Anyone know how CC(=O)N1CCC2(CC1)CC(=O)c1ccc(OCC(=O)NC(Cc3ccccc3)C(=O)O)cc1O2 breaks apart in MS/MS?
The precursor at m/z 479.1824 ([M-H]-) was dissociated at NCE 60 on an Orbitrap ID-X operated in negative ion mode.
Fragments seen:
91.0181	128	C6H3O-
109.0286	101	C6H5O2-
135.0078	278	C7H3O3-
153.0183	122
161.0598	63	C10H9O2-
185.0598	33	C12H9O2-
203.0705	27	C12H11O3-
232.0962	26	C13H14NO3-
274.1073	999	C15H16NO4-
